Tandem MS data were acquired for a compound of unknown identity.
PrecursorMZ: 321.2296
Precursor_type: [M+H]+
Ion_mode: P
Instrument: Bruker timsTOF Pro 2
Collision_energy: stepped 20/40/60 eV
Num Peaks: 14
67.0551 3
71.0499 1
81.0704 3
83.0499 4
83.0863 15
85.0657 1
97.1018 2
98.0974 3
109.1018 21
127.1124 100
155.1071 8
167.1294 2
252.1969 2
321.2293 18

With [M+H]+ as the ion type, we get M = 321.2296 - 1.0073 = 320.2223.
Considering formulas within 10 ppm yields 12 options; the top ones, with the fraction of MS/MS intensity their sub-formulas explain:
C14H29FN4O3 -0.1 ppm, 99%
C15H33N2O3P -1.7 ppm, 99%
C17H28N4O2 +3.4 ppm, 100%
C14H32N4O2S -7.1 ppm, 99%
C10H25FN10O +8.2 ppm, 100%
Fragment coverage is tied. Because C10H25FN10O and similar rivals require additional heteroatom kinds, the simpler C17H28N4O2 is chosen (+3.4 ppm; RDBE 6).
My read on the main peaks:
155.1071 C9H15O2+, loss of C8H14N4
127.1124 C8H15O+, loss of C9H14N4O
109.1018 C8H13+, loss of C9H16N4O2
83.0863 C6H11+, loss of C11H18N4O2
83.0499 C5H7O+, loss of C12H22N4O
This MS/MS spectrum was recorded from CC(C)(C(=O)N1CCCC(Cn2cncn2)C1)C1CCOCC1, which has the formula C17H28N4O2.
